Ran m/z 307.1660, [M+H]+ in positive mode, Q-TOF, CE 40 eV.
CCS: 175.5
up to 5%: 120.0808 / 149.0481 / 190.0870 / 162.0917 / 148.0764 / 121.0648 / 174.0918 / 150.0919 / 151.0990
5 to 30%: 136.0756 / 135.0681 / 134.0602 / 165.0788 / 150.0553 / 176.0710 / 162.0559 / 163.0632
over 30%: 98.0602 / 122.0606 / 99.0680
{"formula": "C16H22N2O4", "fragments": "136.0756 C8H10NO+; 135.0681 C8H9NO+; 122.0606 C7H8NO+; 99.0680 C5H9NO+; 98.0602 C5H8NO+", "smiles": "CCOCC(=O)Nc1ccc(OC2CCN(C)C2=O)cc1C"}
